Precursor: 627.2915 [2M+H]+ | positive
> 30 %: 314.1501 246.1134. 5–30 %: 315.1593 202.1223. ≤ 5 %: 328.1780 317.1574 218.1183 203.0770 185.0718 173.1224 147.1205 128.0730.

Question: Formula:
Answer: C17H19N3O3
Question: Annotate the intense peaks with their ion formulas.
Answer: 314.1501 C17H20N3O3+; 246.1134 C14H16NO3+; 218.1183 C13H16NO2+; 202.1223 C13H16NO+; 185.0718 C11H9N2O+
Question: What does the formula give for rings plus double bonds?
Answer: 10
Question: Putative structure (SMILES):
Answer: O=C(O)C1CCCCN1C(=O)c1ccc(Cn2ccnc2)cc1
Question: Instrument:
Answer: Bruker timsTOF Pro 2
Question: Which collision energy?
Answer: stepped 20/40/60 eV
Question: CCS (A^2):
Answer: 241.3
